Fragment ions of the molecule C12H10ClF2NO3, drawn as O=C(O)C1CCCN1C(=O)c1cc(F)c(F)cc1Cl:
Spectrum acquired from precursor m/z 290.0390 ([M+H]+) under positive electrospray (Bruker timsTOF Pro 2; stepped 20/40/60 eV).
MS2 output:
96.984;8%, 112.012;4% C6H2F2+, 146.982;27% C6H2ClF2+, 174.978;100%, 244.035;22% C11H9ClF2NO+
